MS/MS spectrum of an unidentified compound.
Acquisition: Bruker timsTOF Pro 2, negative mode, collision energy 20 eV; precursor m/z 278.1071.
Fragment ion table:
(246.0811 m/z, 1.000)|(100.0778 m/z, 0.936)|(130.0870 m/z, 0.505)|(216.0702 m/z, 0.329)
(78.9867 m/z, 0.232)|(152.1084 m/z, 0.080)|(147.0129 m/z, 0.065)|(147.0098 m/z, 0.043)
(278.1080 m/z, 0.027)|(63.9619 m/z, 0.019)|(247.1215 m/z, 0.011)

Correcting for [M-H]-, the parent compound comes out at 278.1071 + 1.0073 = 279.1144 Da.
Considering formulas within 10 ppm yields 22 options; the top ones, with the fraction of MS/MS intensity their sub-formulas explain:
C11H21NO5S +1.2 ppm, 98%
C10H19FN3O3P -1.5 ppm, 98%
C11H19ClFN3O2 -2.2 ppm, 92%
C12H23ClNO2P -4.0 ppm, 92%
C9H18FN5O2S -7.7 ppm, 98%
Tied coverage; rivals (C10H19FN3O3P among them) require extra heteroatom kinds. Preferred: C11H21NO5S, +1.2 ppm, RDBE 2.
Fragments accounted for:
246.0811 C10H16NO4S-, loss of methanol (CH4O)
216.0702 C9H14NO3S-, loss of C2H6O2
152.1084 C9H14NO-, loss of C2H6O4S
147.0129 C5H7O3S-, loss of C6H13NO2
130.0870 C6H12NO2-, loss of C5H8O3S
100.0778 C5H10NO-, loss of C6H10O4S
78.9867 CH3O2S-, loss of C10H17NO3
Substructures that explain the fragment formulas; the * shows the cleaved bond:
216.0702 *C1CS(=O)(=O)CC1NC(=O)C(*)(C)CC
147.0129 *C1CS(=O)(=O)CC1OC
130.0870 *NC(=O)C(C)(CC)CO
100.0778 *NC(=O)C(*)(C)CC
It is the C11H21NO5S compound drawn as CCC(C)(CO)C(=O)NC1CS(=O)(=O)CC1OC.
